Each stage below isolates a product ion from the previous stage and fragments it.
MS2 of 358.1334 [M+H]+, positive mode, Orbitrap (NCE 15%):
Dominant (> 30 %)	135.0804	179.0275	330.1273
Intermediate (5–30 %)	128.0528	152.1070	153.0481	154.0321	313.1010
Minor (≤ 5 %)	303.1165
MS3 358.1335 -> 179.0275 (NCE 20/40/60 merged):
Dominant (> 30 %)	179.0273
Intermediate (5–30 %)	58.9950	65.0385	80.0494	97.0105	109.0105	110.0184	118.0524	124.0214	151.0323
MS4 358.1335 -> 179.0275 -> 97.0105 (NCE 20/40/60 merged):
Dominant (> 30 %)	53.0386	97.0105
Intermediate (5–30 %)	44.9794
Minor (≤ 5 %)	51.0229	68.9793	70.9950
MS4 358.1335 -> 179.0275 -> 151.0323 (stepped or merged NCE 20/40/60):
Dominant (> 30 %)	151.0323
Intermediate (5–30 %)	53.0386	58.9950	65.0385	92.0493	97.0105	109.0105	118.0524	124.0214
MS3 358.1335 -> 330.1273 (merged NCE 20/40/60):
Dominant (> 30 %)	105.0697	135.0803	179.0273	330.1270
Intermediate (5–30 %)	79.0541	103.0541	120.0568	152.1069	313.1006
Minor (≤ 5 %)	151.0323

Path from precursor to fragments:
C17H20N5O2S+ -(N2)-> C17H20N3O2S+
- Elemental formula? C17H19N5O2S
- SMILES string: COc1ccc(CCNC(=O)c2c(-n3cnnn3)sc(C)c2C)cc1
